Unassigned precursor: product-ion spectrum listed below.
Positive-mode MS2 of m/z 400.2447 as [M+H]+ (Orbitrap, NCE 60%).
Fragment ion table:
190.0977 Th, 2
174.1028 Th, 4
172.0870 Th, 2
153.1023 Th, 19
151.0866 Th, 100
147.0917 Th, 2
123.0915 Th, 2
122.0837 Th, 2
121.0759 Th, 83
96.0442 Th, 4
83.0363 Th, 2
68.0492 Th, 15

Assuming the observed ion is [M+H]+, M is 400.2447 - 1.0073 = 399.2374 Da.
Within 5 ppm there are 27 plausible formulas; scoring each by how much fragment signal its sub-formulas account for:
C20H37N3OS2 -1.0 ppm, 97%
C19H33N3O6 +1.2 ppm, 97%
C20H29N7O2 -2.1 ppm, 100%
C20H34FN3O2S +4.6 ppm, 99%
C17H30FN7O3 -5.0 ppm, 99%
With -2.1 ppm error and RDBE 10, C20H29N7O2 fits the fragments better than the alternatives.
Fragment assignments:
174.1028 C10H12N3+, loss of C10H18N4O2
153.1023 C8H13N2O+, loss of C12H17N5O
151.0866 C8H11N2O+, loss of C12H19N5O
121.0759 C7H9N2+, loss of C13H21N5O2
68.0492 C4H6N+, loss of C16H24N6O2
Annotated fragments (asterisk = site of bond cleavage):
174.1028 *c1nc(C)c(C)c(N2CCC(*)C2)n1
153.1023 *Cc1nn(C)c2c1COCC2
151.0866 *Cc1nn(C)c2c1COCC2
68.0492 *C1CCN(*)C1
So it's CNC(=O)c1nc(C)c(C)c(N2CCC(NCc3nn(C)c4c3COCC4)C2)n1, which fits C20H29N7O2.
